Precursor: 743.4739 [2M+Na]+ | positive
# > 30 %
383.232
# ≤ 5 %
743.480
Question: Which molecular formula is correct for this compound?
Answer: C21H32N2O3
Question: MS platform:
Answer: Bruker timsTOF Pro 2
Question: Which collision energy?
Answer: 20 eV
Question: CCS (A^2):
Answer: 276.7
